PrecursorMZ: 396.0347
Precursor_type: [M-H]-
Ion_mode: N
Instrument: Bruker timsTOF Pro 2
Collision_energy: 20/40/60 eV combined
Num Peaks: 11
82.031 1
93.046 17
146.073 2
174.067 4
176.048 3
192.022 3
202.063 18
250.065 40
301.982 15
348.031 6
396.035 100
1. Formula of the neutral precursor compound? C17H17Cl2N3O2S
2. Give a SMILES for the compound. CSCCC(NC(=O)c1ccc(Cl)cc1Cl)C(=O)Nc1cccnc1
